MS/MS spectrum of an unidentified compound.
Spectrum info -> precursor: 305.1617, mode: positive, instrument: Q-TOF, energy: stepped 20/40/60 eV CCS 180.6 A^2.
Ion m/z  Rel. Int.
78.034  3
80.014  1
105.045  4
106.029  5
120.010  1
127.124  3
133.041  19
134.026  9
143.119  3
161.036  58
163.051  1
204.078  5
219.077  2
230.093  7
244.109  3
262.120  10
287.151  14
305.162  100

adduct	[M+H]+
formula	C15H20N4O3
smiles	Cc1noc2ncc(C(=O)N3CCN(CC(C)O)CC3)cc12
